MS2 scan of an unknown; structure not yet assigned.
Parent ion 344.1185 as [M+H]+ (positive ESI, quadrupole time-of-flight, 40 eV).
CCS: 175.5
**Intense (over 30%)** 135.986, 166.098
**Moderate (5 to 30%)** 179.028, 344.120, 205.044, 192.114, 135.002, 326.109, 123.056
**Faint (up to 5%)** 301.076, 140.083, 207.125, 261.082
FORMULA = C16H17N5O2S
SMILES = COc1cc(C)nc(N2CCN(C(=O)c3sccc3C#N)CC2)n1
